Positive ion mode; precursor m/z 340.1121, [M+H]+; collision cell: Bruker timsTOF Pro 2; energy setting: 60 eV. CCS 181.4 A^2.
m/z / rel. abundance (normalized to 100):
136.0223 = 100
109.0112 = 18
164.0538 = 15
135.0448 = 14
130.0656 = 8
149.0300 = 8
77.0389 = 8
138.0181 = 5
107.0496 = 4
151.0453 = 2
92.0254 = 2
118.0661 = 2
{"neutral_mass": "339.1041", "precursor_ion": "C18H18N3O2S+", "fragments": "164.0538 C9H10NS+; 149.0300 C8H7NS+; 136.0223 C7H6NS+; 130.0656 C9H8N+; 109.0112 C6H5S+", "diagnostic_ions": "77.0389 = phenyl", "formula": "C18H17N3O2S", "rdbe": "12", "groups": "methoxy; aniline nitrogen; thioether; benzene ring", "smiles": "COc1ccc(-c2nnc(CN3CCSc4ccccc43)o2)cc1"}
